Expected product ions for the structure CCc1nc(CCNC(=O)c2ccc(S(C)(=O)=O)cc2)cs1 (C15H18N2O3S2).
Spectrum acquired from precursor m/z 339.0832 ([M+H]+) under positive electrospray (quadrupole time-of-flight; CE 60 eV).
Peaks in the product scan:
strong (>30%): 121.029 93.034 85.011
medium (5-30%): 140.053 [C7H10NS+] 125.030 [C6H7NS+] 92.026 183.013 104.026 [C7H4O+] 65.039 77.039 [C6H5+]
weak (<5%): 120.020 155.016 [C7H7O2S+] 76.031 [C6H4+] 78.046 [C6H6+] 105.033 [C7H5O+] 109.011 [C6H5S+] 139.019 110.018 [C6H6S+] 79.054 [C6H7+] 91.054
